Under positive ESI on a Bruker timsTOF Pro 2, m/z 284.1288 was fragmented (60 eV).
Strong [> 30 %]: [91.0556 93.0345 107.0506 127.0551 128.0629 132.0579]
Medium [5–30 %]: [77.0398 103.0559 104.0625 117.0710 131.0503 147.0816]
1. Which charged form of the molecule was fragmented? [M+H]+
2. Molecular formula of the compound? C17H17NO3
3. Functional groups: amide, phenol, benzene ring
4. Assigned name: N-[2-(2,3-dihydro-1-benzofuran-5-yl)ethyl]-3-hydroxybenzamide
5. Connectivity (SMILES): O=C(NCCc1ccc2c(c1)CCO2)c1cccc(O)c1
